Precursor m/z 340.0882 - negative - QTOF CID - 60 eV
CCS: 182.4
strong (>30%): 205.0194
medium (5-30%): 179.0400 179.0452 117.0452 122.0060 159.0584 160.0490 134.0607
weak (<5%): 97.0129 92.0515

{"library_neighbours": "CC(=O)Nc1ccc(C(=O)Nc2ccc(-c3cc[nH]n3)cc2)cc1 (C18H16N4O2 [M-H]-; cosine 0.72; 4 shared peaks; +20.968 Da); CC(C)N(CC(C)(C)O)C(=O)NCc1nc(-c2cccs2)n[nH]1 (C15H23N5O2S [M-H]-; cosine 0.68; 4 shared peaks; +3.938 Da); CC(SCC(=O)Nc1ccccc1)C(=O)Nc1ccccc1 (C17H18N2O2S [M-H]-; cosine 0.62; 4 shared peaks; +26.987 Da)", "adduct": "[M-H]-", "candidate_formulas": "C16H15N5O2S (+2.4 ppm), C11H13F2N9S (-8.2 ppm), C12H19Cl2F2N5 (-9.0 ppm), C9H20N5O5PS (+9.4 ppm); 81 CHNOPSFCl formulas within 10 ppm", "formula": "C16H15N5O2S", "fragments": "179.0400 C7H7N4S-; 134.0607 C8H8NO-; 117.0452 C7H5N2-", "groups": "amide; benzene ring; thiophene", "smiles": "CC(=O)Nc1cccc(C(=O)Nc2nnc(-c3sccc3C)[nH]2)c1"}
